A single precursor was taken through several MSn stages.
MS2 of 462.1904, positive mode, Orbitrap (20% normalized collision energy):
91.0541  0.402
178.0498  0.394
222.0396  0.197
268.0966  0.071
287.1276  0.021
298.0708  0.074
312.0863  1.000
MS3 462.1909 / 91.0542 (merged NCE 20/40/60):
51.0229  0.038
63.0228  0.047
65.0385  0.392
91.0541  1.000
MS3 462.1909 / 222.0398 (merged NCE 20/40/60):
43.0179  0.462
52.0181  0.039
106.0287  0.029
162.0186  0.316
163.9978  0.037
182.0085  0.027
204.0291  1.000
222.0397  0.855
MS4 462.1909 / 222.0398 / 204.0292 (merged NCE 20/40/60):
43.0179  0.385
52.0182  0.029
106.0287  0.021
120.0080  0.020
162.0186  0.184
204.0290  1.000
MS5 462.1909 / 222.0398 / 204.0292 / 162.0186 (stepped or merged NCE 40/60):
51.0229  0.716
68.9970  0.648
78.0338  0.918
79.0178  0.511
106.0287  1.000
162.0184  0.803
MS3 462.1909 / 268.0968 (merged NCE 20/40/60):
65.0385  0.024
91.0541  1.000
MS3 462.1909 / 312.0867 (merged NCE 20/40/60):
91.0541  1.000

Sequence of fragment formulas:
C27H28NO6+, minus C20H21NO6 gives C7H7+
C27H28NO6+, minus C17H20O gives C10H8NO5+, minus H2O gives C10H6NO4+, minus C2H2O gives C8H4NO3+
C27H28NO6+, minus C11H14O3 gives C16H14NO3+
C27H28NO6+, minus C10H14O gives C17H14NO5+
1. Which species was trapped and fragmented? [M+H]+
2. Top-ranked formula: C27H27NO6
3. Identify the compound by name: benzyl 2-amino-4-(2-butoxyphenyl)-7-methyl-5-oxo-4H,5H-pyrano[4,3-b]pyran-3-carboxylate
4. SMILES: CCCCOc1ccccc1C1C(C(=O)OCc2ccccc2)=C(N)Oc2cc(C)oc(=O)c21
